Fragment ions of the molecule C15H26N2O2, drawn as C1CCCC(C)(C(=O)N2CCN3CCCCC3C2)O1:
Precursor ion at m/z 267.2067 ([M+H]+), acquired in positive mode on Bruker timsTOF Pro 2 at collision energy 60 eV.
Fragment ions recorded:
data = {
    141.1382: 37,
    139.1229: 39,
    124.1121: 6,
    110.0977: 8,
    99.0807: 100,
    98.0966: 36,
    96.0808: 6,
    84.0811: 7,
    81.0702: 15,
    79.0548: 13,
    77.0391: 4,
    70.0660: 4
}
Ion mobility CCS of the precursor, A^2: 165.3
